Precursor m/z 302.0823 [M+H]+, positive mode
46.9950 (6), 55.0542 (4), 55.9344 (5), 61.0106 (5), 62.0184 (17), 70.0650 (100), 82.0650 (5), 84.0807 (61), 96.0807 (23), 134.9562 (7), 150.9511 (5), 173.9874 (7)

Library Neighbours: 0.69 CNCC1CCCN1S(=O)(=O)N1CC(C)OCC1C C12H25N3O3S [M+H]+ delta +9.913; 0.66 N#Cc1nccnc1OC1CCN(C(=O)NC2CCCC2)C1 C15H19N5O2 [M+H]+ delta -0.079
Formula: C13H17Cl2N3O
Fragments: 96.0807 C6H10N+; 84.0807 C5H10N+; 70.0650 C4H8N+
Diagnostic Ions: 70.0650 = pyrrolinium (proline/pyrrolidine immonium)
Smiles: NCC1CCN(CC(=O)Nc2cc(Cl)ccc2Cl)C1
Instrument: Orbitrap ID-X
Collision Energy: NCE 60
